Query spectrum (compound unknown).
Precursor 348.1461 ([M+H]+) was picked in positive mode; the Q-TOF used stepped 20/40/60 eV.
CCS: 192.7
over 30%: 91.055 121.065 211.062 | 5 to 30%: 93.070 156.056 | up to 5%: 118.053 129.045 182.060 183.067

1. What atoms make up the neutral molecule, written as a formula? C19H17N5O2
2. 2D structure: COc1ccccc1CNC(=O)c1ccc(-n2ncc(C#N)c2N)cc1
3. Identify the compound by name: 4-(5-amino-4-cyano-1H-pyrazol-1-yl)-N-[(2-methoxyphenyl)methyl]benzamide
